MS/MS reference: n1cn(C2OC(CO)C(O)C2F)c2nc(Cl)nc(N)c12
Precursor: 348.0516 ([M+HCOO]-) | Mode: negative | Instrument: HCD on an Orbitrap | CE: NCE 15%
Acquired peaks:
mz,intensity
44.9977,76
282.0388,10
302.0448,100
348.0500,14
